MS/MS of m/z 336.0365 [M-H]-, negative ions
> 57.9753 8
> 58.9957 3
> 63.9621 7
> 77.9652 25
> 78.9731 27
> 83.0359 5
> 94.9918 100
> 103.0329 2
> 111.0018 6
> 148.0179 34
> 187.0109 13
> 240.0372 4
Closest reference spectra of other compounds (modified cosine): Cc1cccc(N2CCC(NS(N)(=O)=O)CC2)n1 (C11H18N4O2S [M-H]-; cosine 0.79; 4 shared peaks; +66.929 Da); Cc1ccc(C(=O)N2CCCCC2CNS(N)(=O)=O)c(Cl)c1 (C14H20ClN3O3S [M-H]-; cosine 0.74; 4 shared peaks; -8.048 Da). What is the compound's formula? C8H15N7O2S3. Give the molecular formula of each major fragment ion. 240.0372 C8H10N5S2-, 187.0109 C5H7N4S2-, 148.0179 C3H6N3O2S-, 111.0018 C4H3N2S-, 78.9731 HNO2S-, 77.9652 NO2S-, 63.9621 O2S-. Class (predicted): Azoles / Thiazoles. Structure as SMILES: NC(N)=Nc1nc(CSCCC(N)=NS(N)(=O)=O)cs1. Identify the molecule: famotidine. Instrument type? Orbitrap ID-X, MSn scans merged into one pseudo-MS2. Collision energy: NCE 15/20/40/60 merged.
